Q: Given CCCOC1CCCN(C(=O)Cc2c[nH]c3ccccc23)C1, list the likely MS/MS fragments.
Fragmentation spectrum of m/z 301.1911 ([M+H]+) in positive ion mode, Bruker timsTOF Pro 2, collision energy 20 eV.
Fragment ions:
mass_to_charge <- c(84.081, 130.066, 144.139, 241.134, 301.192)
height <- c(36, 24, 41, 46, 100)
